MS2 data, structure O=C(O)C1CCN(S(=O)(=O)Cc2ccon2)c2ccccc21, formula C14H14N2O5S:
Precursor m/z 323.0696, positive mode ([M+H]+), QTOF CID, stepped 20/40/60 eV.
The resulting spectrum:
323.0722 2 C14H15N2O5S+
213.1031 42
177.0785 80 C10H11NO2+
169.0743 3
144.0825 10
143.0753 3
132.0812 100 C9H10N+
131.0730 8 C9H9N+
130.0646 22 C9H8N+
118.0645 6 C8H8N+
117.0596 7
